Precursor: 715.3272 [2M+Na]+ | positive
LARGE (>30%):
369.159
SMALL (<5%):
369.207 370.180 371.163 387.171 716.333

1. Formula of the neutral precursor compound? C19H23FN2O3
2. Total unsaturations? 9
3. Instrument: Bruker timsTOF Pro 2
4. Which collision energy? 20 eV
5. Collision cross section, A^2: 273.8
